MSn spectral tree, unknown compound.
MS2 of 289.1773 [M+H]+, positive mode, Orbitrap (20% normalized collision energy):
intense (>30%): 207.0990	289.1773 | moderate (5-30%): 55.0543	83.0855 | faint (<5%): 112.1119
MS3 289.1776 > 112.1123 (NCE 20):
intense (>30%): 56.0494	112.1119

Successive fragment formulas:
C14H21N6O+ -(C7H7N5O)-> C7H14N+
1. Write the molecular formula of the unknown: C14H20N6O
2. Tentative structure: O=C(c1n[nH]nc1-c1ccnn1C)N(C)C1CC(C)(C)C1
